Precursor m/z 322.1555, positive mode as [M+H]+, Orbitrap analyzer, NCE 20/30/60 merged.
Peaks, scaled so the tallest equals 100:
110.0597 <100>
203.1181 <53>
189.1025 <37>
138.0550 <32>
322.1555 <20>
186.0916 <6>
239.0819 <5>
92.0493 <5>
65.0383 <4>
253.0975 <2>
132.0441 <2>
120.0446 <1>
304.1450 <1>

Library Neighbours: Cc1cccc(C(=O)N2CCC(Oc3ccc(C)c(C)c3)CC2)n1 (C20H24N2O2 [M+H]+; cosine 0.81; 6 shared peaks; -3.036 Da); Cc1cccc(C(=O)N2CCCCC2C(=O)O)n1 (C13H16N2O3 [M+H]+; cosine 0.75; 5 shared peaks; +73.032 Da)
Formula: C19H19N3O2
Smiles: Cc1ccc(C(=O)N2CCCCC2c2nc3ccccc3o2)nc1
Name: 2-[1-(5-methylpyridine-2-carbonyl)piperidin-2-yl]-1,3-benzoxazole
